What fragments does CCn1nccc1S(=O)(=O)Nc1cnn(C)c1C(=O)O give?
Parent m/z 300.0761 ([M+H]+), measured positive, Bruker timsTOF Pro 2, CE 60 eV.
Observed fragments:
strong (>30%): 114.996
medium (5-30%): 68.037 81.046 86.007 94.040 95.025 95.060 97.076 99.002 113.017 116.005 119.036 123.043 127.033
weak (<5%): 68.980 69.046 129.013 136.052 138.103 163.061
CCS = 162.8
